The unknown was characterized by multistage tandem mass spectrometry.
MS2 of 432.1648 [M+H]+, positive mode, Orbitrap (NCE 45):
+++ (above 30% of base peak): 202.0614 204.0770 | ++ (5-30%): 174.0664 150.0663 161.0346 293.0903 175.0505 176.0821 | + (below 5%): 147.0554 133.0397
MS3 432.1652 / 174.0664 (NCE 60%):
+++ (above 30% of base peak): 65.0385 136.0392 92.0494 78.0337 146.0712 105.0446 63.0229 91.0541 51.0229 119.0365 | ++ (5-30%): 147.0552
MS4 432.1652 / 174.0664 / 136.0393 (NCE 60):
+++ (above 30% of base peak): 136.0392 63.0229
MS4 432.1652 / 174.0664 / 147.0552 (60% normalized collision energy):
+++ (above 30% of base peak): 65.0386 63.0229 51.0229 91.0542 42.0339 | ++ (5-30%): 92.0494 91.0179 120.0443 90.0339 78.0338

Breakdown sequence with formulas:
C21H21F3N5O2+, minus C12H13F3N2O gives C9H8N3O+, minus CHN gives C8H7N2O+
So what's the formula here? C21H20F3N5O2. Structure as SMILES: Cn1cc(-n2cc(C(=O)N3CCN(c4cccc(C(F)(F)F)c4)CC3)ccc2=O)cn1.
